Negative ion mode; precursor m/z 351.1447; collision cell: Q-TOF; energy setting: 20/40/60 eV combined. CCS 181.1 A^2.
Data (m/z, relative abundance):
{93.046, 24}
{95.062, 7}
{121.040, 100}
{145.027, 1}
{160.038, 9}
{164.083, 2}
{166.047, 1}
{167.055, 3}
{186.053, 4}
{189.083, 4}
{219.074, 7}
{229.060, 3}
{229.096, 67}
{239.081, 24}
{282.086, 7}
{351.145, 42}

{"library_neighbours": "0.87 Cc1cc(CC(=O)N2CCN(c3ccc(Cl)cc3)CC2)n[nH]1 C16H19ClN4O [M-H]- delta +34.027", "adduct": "[M-H]-", "neutral_mass": "352.1511", "candidate_formulas": "C12H17FN10O2 (-0.1 ppm), C17H19F3N4O (+2.5 ppm), C11H21F5N4O3 (-4.0 ppm), C16H27ClF2N2S (-9.0 ppm); 58 CHNOPSFCl formulas within 10 ppm", "formula": "C17H19F3N4O", "fragments": "239.081 C12H10F3N2-; 229.096 C11H12F3N2-; 160.038 C7H5F3N-; 121.040 C6H5N2O-; 93.046 C5H5N2-", "name": "2-(5-methyl-1H-pyrazol-3-yl)-1-{4-[4-(trifluoromethyl)phenyl]piperazin-1-yl}ethan-1-one", "smiles": "O=C(Cc1cc(C)[nH]n1)N1CCN(c2ccc(C(F)(F)F)cc2)CC1"}
